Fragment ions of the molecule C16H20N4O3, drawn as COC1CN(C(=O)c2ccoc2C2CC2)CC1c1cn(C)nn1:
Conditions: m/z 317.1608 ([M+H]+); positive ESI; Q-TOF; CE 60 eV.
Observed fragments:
77.039;100
79.054;48
107.050;37
135.045;3
186.041;2
